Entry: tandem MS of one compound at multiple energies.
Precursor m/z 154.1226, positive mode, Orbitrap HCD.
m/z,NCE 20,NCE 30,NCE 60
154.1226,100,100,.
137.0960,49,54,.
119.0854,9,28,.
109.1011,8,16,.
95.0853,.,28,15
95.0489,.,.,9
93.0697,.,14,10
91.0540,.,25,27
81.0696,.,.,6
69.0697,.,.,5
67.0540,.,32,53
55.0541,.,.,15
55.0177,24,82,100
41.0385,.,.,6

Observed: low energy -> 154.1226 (C9H16NO+) base peak; high energy -> 55.0177 (C3H3O+) base peak.
Adduct: [M+H-H2O]+
Fragments: 137.0960 C9H13O+, 119.0854 C9H11+, 109.1011 C8H13+, 95.0853 C7H11+, 93.0697 C7H9+, 67.0540 C5H7+, 55.0541 C4H7+, 55.0177 C3H3O+
Formula: C9H17NO2
Smiles: NCC1(CC(=O)O)CCCCC1
Name: gabapentin
